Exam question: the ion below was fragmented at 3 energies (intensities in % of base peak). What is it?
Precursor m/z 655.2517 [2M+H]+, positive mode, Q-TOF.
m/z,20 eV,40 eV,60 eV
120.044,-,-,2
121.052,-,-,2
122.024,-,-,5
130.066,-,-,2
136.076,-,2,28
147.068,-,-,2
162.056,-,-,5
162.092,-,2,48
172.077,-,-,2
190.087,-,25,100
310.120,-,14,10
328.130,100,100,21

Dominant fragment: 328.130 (C17H18N3O4+) at low energy, 190.087 (C11H12NO2+) at high energy.
FRAGMENTS	328.130 C17H18N3O4+, 310.120 C17H16N3O3+, 190.087 C11H12NO2+, 162.092 C10H12NO+, 136.076 C8H10NO+
FORMULA	C17H17N3O4
SMILES	COc1ccccc1N1CCC(NC(=O)c2cc[nH]c(=O)c2)C1=O
